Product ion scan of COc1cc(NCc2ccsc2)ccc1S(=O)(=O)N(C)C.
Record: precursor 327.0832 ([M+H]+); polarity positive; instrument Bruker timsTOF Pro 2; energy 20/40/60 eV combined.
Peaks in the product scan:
97.011/100 <C5H5S+>
99.007/6
124.077/3 <C7H10NO+>
151.087/9
166.111/31
186.038/4 <C11H8NS+>
186.092/3
188.053/8 <C11H10NS+>
204.048/8 <C11H10NOS+>
218.064/18 <C12H12NOS+>
219.072/47 <C12H13NOS+>
221.068/2
Collision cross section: 168.8
